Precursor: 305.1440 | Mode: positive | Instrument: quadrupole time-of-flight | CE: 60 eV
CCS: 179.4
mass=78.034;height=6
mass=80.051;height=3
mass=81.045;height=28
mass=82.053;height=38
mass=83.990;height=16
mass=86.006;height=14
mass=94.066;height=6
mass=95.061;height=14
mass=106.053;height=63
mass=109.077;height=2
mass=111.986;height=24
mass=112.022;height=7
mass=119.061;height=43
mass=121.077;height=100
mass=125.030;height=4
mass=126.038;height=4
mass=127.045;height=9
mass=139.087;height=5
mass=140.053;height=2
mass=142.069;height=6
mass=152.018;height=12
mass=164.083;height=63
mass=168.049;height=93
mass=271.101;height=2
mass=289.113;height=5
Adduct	[M+H]+
Formula	C15H20N4OS
Fragments	168.049 C8H10NOS+; 164.083 C8H10N3O+; 121.077 C7H9N2+
Smiles	CC(C)(C)c1nc(C(=O)NC2CCc3nccn3C2)cs1
Name	2-tert-butyl-N-{5H,6H,7H,8H-imidazo[1,2-a]pyridin-6-yl}-1,3-thiazole-4-carboxamide
